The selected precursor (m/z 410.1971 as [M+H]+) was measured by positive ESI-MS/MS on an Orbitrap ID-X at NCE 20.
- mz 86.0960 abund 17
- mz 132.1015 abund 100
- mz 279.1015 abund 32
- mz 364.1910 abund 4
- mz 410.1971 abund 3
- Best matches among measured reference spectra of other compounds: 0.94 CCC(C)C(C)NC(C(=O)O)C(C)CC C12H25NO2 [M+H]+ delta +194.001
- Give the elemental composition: C24H27NO5
- Peak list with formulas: 364.1910 C23H26NO3+, 279.1015 C18H15O3+, 132.1015 C6H14NO2+, 86.0960 C5H12N+
- What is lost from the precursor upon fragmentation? CH2O2 (formic acid (or H2O + CO)) to 364.1910
- Detected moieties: carboxylic acid; phenol; secondary amine; benzene ring
- Proposed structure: Cc1c(Cc2ccccc2)c(=O)oc2c(CNC(CC(C)C)C(=O)O)c(O)ccc12
- Molecule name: EiM07-17296
